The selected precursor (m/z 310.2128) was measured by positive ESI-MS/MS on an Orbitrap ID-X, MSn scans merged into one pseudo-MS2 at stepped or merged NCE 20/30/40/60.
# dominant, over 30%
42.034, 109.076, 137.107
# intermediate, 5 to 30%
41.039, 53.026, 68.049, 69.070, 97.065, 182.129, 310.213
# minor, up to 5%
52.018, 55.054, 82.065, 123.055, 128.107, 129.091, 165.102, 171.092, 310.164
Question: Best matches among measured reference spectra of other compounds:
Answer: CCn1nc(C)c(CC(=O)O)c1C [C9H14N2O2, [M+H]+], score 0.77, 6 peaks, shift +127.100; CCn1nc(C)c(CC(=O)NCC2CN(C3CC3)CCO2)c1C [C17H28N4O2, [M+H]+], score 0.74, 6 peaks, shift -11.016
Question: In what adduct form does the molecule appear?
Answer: [M+H]+
Question: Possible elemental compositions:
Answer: C16H27N3O3 (+0.9 ppm), C14H29F2N3S (+1.6 ppm), C13H28FN3O4 (-2.8 ppm); 7 CHNOPSFCl formulas within 5 ppm
Question: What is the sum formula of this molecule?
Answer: C16H27N3O3
Question: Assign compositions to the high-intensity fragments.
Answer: 182.129 C9H16N3O+; 137.107 C8H13N2+; 109.076 C6H9N2+; 97.065 C6H9O+; 69.070 C5H9+; 68.049 C4H6N+; 42.034 C2H4N+; 41.039 C3H5+
Question: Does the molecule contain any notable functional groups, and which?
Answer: ester; amide; methoxy; pyrazole
Question: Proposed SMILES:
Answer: CCn1nc(C)c(CC(=O)NC(C)(C)CCC(=O)OC)c1C
